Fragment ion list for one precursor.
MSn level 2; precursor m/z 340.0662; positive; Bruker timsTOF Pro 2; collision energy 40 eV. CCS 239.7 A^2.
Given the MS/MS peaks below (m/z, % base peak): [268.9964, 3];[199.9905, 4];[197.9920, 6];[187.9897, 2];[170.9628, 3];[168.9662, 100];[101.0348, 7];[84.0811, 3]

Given [M+H]+, one obtains M = 340.0662 - 1.0073 = 339.0589 Da.
Elemental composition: C14H18BrN3O2, +2.0 ppm, RDBE 7.
Fragment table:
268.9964 C10H10BrN2O2+, loss of C4H9N
197.9920 C8H9BrN+, loss of C6H10N2O2
168.9662 C7H6Br+, loss of C7H13N3O2
101.0348 C3H5N2O2+, loss of C11H14BrN
84.0811 C5H10N+, loss of C9H9BrN2O2
The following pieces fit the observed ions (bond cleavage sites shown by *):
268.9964 *C(=O)NCC(=O)N(*)Cc1cccc(Br)c1
197.9920 *CN(*)Cc1cccc(Br)c1
168.9662 *Cc1cccc(Br)c1
101.0348 *C(=O)CNC(N)=O
Our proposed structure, NC(=O)NCC(=O)N(Cc1cccc(Br)c1)CC1CC1, matches the formula C14H18BrN3O2.
